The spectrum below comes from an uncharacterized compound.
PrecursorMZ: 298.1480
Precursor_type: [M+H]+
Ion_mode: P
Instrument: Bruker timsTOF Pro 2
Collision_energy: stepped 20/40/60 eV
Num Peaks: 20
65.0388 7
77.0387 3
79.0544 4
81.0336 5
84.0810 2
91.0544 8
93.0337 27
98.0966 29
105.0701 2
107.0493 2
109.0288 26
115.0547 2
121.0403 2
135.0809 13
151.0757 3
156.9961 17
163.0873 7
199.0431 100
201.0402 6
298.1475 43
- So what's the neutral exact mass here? 297.1399
- Precursor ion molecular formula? C15H24NO3S+
- Suggest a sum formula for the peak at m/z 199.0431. C9H11O3S+
- The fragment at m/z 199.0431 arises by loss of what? C6H13N
- Diagnostic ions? 84.0810 = tetrahydropyridinium (piperidine type); 77.0387 = phenyl
- Formula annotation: C15H23NO3S
- Equivalents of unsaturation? 5
- What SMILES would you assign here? CCCOc1ccc(S(=O)(=O)N2CCC(C)CC2)cc1
- Name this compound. 4-methyl-1-(4-propoxybenzenesulfonyl)piperidine
